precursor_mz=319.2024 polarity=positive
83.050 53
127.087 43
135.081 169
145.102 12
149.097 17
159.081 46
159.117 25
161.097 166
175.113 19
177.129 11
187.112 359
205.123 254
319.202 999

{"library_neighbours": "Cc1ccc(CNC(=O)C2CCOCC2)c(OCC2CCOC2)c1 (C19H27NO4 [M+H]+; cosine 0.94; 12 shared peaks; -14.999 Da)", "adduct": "[M+H]+", "candidate_formulas": "C11H26N8OS (+0.3 ppm), C18H26N2O3 (+2.5 ppm), C16H23FN6 (-5.3 ppm), C12H27N6O2P (+5.7 ppm), C11H23FN8O2 (+7.3 ppm); 17 CHNOPSFCl formulas within 10 ppm", "formula": "C18H26N2O3", "fragments": "205.123 C13H17O2+; 187.112 C13H15O+; 161.097 C11H13O+; 135.081 C9H11O+; 83.050 C5H7O+", "groups": "amide; secondary amine; benzene ring; pyrrolidine", "smiles": "Cc1ccc(CNC(=O)C2CCNC2)c(OCC2CCOC2)c1", "instrument": "Bruker timsTOF Pro 2", "collision_energy": "20 eV", "ccs": "178.8"}
